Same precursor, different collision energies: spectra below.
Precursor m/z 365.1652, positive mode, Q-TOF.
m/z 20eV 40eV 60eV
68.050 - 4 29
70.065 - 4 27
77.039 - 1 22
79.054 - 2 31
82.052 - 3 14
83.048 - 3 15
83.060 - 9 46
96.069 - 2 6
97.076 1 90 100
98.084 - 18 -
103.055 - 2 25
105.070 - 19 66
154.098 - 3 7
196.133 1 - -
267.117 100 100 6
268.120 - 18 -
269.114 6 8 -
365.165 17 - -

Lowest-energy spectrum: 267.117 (C13H19N2O2S+) on top. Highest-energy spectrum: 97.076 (C5H9N2+) on top.
Q: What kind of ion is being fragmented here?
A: [M+H]+
Q: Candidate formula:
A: C17H24N4O3S
Q: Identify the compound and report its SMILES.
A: CCc1nc(CN2CCN(S(=O)(=O)c3ccccc3CC)CC2)no1
